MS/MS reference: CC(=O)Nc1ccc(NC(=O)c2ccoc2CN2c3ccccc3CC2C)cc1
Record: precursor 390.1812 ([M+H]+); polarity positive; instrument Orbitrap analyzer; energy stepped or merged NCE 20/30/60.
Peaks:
Tall, > 30 %:
240.1018 [C15H14NO2+]	147.0550 [C8H7N2O+]	257.0920 [C14H13N2O3+]
Medium, 5–30 %:
118.0647 [C8H8N+]	198.0546 [C12H8NO2+]	132.0805 [C9H10N+]	133.0882 [C9H11N+]	390.1815 [C23H24N3O3+]	199.0625 [C12H9NO2+]	215.0816 [C12H11N2O2+]	121.0645 [C8H9O+]	151.0863 [C8H11N2O+]	169.0757 [C11H9N2+]	187.0864 [C11H11N2O+]	119.0600 [C7H7N2+]
Short, ≤ 5 %:
222.0913 [C15H12NO+]	184.1117 [C13H14N+]	189.0658	81.0331 [C5H5O+]	109.0280 [C6H5O2+]
